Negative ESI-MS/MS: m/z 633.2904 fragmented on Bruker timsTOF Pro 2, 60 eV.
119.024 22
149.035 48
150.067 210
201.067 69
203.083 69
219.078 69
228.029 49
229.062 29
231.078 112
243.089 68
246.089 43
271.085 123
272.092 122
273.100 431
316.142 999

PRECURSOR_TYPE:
[2M-H]-
Formula:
C15H19N5O3
Substructures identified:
amide, pyridine, piperidine
Can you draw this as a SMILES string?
CN(C)c1noc(C2CCCN(C(=O)c3cncc(O)c3)C2)n1
